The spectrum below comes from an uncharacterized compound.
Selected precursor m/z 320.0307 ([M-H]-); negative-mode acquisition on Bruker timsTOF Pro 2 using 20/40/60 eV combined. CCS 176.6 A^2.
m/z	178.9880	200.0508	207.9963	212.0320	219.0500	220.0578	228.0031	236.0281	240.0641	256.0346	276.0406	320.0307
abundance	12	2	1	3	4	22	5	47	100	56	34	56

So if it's [M-H]-, the molecule itself is 320.0307 + 1.0073 = 321.0380 Da.
formula_candidates=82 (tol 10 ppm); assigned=C13H11ClF3NO3; error=+0.1 ppm; rdbe=7
Fragments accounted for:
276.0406 C12H10ClF3NO-, loss of carbon dioxide (CO2)
256.0346 C12H9ClF2NO-, loss of CHFO2
240.0641 C12H9F3NO-, loss of CHClO2
236.0281 C12H8ClFNO-, loss of CH2F2O2
228.0031 C10H5ClF2NO-, loss of C3H5FO2
220.0578 C12H8F2NO-, loss of CH2ClFO2
219.0500 C12H7F2NO-, loss of CH3ClFO2
178.9880 C7H3ClF3-, loss of C6H7NO3
Fragment-to-structure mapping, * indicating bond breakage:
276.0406 *C1CCCN1C(=O)c1cc(Cl)cc(C(F)(F)F)c1
240.0641 *c1cc(C(=O)N2CCCC2*)cc(C(F)(F)F)c1
178.9880 *c1cc(Cl)cc(C(F)(F)F)c1
Identified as 1-[3-chloro-5-(trifluoromethyl)benzoyl]pyrrolidine-2-carboxylic acid (C13H11ClF3NO3); SMILES: O=C(O)C1CCCN1C(=O)c1cc(Cl)cc(C(F)(F)F)c1
